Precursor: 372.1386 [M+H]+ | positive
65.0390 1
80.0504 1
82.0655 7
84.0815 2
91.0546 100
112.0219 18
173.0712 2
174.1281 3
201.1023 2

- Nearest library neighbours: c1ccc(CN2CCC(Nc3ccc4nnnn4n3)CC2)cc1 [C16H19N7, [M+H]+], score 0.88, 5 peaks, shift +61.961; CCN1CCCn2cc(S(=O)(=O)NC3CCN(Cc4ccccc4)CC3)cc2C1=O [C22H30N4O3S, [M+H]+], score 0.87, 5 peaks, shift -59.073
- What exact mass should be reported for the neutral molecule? 371.1304
- Formula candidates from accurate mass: C17H15F2N7O (+1.9 ppm), C19H21N3O3S (+2.6 ppm), C9H22ClF4N7S (+8.4 ppm), C12H26N3O6PS (+9.0 ppm); 93 CHNOPSFCl formulas within 10 ppm
- So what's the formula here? C19H21N3O3S
- how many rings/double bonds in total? 11
- Molecular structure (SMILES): O=c1[nH]c2ccccc2n1C1CCN(S(=O)(=O)Cc2ccccc2)CC1
- MS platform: Bruker timsTOF Pro 2
- CE: 40 eV
- CCS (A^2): 277.5
